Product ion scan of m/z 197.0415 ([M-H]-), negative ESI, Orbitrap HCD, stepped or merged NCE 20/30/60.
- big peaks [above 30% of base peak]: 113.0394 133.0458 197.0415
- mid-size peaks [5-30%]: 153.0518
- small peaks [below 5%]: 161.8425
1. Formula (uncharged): C10H8F2O2
2. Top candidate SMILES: O=C(O)C1CC1c1cccc(F)c1F
